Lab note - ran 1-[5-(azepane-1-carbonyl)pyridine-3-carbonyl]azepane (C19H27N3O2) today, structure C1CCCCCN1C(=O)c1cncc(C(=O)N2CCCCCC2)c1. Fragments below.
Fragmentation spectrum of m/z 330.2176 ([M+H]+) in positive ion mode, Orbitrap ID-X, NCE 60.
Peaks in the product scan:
# | Peak m/z | relative abundance
1 | 44.049 | 3
2 | 55.054 | 10
3 | 65.038 | 3
4 | 78.033 | 3
5 | 79.018 | 2
6 | 98.096 | 72
7 | 106.028 | 12
8 | 107.012 | 12
9 | 108.044 | 5
10 | 134.023 | 100
11 | 136.039 | 16
12 | 136.112 | 17
13 | 203.118 | 2
14 | 205.133 | 3
15 | 231.113 | 3
16 | 233.128 | 2
